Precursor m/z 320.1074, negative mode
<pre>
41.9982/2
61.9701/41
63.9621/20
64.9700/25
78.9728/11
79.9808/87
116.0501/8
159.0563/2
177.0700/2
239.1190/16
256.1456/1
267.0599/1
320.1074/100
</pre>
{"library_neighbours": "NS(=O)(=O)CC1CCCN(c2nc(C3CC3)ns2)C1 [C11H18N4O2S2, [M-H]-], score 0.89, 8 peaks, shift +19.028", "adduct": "[M-H]-", "formula": "C15H19N3O3S", "fragments": "239.1190 C15H15N2O-; 79.9808 H2NO2S-; 64.9700 HO2S-; 63.9621 O2S-; 61.9701 NOS-", "diagnostic_ions": "41.9982 = cyanate", "smiles": "NS(=O)(=O)CC1CCCN(C(=O)c2cc3ccccc3[nH]2)C1", "instrument": "Orbitrap ID-X", "collision_energy": "NCE 20/30/60 merged"}
